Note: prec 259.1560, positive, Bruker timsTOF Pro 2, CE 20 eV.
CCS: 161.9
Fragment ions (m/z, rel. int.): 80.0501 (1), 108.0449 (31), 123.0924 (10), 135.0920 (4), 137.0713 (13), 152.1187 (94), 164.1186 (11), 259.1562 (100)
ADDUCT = [M+H]+
NEUTRAL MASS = 258.1481
PRECURSOR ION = C14H19N4O+
FRAGMENTS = 164.1186 C9H14N3+; 152.1187 C8H14N3+; 137.0713 C7H9N2O+; 135.0920 C8H11N2+; 123.0924 C7H11N2+; 108.0449 C6H6NO+
FORMULA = C14H18N4O
RDBE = 8
GROUPS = tertiary amine, pyridine, pyrrolidine, pyrazole
SMILES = c1c(C2CCN(Cc3ncccc3O)C2)cnn1C
